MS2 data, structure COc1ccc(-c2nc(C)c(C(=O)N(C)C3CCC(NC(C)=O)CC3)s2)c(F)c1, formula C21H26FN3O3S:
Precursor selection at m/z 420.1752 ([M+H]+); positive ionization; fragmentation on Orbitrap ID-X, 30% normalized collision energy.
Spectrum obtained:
[60.0443] 47 | [81.0697] 15 | [98.0963] 12 | [140.1068] 100 | [224.0542] 7
[250.0332] 46 | [281.0757] 44 | [361.1377] 9 | [420.1751] 11
